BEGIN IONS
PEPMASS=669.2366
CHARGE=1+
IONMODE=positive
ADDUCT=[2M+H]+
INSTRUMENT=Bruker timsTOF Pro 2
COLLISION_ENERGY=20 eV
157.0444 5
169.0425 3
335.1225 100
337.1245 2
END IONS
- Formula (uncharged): C17H19FN2O2S
- Which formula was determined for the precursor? C34H39F2N4O4S2+
- Any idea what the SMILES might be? O=C(NCc1ccsc1)NCC1CCOC1c1ccc(F)cc1
